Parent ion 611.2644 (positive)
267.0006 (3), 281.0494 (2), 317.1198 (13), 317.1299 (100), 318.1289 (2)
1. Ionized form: [2M+Na]+
2. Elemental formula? C15H19FN2O3
3. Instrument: Bruker timsTOF Pro 2
4. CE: 40 eV
5. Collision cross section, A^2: 234.5
